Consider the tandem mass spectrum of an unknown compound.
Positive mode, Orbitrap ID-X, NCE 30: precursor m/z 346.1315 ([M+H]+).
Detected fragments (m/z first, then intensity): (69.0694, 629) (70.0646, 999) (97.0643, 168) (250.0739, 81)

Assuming [M+H]+, what neutral mass results? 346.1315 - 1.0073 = 345.1242 Da.
28 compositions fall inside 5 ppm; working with C18H20ClN3O2 (-0.5 ppm; RDBE 10).
Taking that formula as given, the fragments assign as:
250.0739 C12H13ClN3O+, loss of C6H8O
97.0643 C6H9O+, loss of C12H12ClN3O
70.0646 C4H8N+, loss of C14H13ClN2O2; pyrrolinium (proline/pyrrolidine immonium)
69.0694 C5H9+, loss of C13H12ClN3O2
Proposed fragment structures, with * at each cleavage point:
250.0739 *N1CCCC1c1nc(-c2cccc(Cl)c2)no1
97.0643 *C(=O)C1CCCC1
70.0646 *C1CCCN1*
69.0694 *C1CCCC1
The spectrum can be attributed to 3-(3-CHLOROPHENYL)-5-(1-CYCLOPENTANECARBONYLPYRROLIDIN-2-YL)-1,2,4-OXADIAZOLE, C18H20ClN3O2, O=C(C1CCCC1)N1CCCC1c1nc(-c2cccc(Cl)c2)no1.
